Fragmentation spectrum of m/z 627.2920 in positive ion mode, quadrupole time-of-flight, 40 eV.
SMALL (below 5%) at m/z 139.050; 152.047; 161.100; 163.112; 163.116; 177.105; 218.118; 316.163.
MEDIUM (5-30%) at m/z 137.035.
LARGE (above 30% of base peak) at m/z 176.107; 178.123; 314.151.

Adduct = [2M+H]+
Formula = C17H19N3O3
Fragments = 314.151 C17H20N3O3+, 178.123 C11H16NO+, 176.107 C11H14NO+, 163.112 C11H15O+, 152.047 C6H6N3O2+, 137.035 C6H5N2O2+
Rdbe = 10
Smiles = COc1ccc(C2CCCN2C(=O)Cn2cccnc2=O)cc1
